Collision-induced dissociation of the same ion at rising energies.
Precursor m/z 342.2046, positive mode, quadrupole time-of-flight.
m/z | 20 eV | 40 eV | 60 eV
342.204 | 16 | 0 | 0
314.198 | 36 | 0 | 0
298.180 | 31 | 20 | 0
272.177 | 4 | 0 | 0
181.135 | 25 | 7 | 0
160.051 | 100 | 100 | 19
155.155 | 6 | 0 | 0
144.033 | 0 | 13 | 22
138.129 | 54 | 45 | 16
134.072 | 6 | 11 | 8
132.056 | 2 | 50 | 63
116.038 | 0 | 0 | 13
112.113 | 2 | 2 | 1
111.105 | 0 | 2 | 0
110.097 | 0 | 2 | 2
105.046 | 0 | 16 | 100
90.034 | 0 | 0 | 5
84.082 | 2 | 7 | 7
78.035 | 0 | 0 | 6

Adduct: [M+H]+
Fragments: 298.180 C15H20N7+, 181.135 C10H17N2O+, 138.129 C9H16N+, 105.046 C6H5N2+
Formula: C17H23N7O
Smiles: c1cc(C(=O)NC2CC(N3CCCCC3)C2)cc(-n2nnnc2N)c1
Name: 3-(5-amino-1H-1,2,3,4-tetrazol-1-yl)-N-[3-(piperidin-1-yl)cyclobutyl]benzamide
